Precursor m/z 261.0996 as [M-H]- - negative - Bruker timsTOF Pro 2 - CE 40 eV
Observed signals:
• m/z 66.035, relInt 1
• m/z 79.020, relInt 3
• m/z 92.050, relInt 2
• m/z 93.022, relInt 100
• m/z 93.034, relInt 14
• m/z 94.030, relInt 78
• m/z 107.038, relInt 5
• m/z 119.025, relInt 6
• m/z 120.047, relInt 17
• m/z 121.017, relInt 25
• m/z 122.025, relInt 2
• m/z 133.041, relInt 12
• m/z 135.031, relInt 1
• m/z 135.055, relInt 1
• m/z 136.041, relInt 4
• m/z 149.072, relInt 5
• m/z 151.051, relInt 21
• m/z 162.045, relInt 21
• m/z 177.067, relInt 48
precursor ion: C12H13N4O3-
formula: C12H14N4O3
groups: amide, pyridine
smiles: o1nc(C)nc1C(C)N(C)C(=O)c1ccc(O)cn1
